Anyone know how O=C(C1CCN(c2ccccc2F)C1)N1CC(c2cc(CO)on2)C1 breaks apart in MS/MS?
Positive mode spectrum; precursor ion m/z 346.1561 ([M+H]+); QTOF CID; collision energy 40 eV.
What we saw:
dominant (above 30% of base peak): 164.088 [C10H11FN+] | intermediate (5-30%): 122.041 [C7H5FN+] 126.056 155.082 162.072 [C10H9FN+] 192.083 [C11H11FNO+] | minor (below 5%): 69.034 [C4H5O+] 124.056 [C7H7FN+] 174.073 [C11H9FN+] 190.067 [C11H9FNO+]
Ion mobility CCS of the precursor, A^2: 184.3
